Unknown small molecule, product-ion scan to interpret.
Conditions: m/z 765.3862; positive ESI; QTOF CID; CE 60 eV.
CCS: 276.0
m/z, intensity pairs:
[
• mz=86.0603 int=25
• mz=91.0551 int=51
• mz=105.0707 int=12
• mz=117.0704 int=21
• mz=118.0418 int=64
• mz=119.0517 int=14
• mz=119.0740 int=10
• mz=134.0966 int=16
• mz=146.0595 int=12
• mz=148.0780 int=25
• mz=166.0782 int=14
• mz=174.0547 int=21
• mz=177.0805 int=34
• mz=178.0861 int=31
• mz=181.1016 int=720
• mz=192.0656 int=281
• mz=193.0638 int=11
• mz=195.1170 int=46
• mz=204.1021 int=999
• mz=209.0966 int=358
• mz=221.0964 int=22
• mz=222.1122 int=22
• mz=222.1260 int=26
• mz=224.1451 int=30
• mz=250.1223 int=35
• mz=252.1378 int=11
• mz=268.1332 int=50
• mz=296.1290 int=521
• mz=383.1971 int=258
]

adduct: [2M+H]+
fragments: 383.1971 C22H27N2O4+; 296.1290 C18H18NO3+; 268.1332 C17H18NO2+; 250.1223 C17H16NO+; 209.0966 C15H13O+; 204.1021 C12H14NO2+; 192.0656 C10H10NO3+; 91.0551 C7H7+
diagnostic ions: 91.0551 = benzyl/tropylium
formula: C22H26N2O4
smiles: O=C(O)CN(CCc1ccccc1)C(=O)c1ccc(CN2CCOCC2)cc1
name: 2-(1-{4-[(morpholin-4-yl)methyl]phenyl}-N-(2-phenylethyl)formamido)acetic acid
